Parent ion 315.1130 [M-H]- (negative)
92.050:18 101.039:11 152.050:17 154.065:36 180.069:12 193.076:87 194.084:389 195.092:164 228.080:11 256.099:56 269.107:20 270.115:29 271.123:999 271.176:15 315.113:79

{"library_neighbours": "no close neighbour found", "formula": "C20H16N2O2", "groups": "nitrile, benzene ring, pyridine", "smiles": "c1cccc(-n2c(C)c(C#N)c(O)c(Cc3ccccc3)c2=O)c1", "instrument": "Orbitrap ID-X", "collision_energy": "NCE 45%"}
